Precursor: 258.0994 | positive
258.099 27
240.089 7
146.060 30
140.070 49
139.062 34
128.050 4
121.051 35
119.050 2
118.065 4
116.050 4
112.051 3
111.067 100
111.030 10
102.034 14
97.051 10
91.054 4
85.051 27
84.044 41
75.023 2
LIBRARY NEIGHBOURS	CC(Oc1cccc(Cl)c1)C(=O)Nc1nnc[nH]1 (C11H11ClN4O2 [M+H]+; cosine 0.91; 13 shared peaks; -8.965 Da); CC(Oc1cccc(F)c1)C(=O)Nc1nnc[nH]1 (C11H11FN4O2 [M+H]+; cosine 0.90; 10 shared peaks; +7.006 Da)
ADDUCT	[M+H]+
FORMULA	C12H11N5O2
PRECURSOR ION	C12H12N5O2+
GROUPS	amide; nitrile; benzene ring
SMILES	CC(Oc1ccc(C#N)cc1)C(=O)Nc1nnc[nH]1
INSTRUMENT	Bruker timsTOF Pro 2
COLLISION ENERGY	20/40/60 eV combined
CCS	170.3
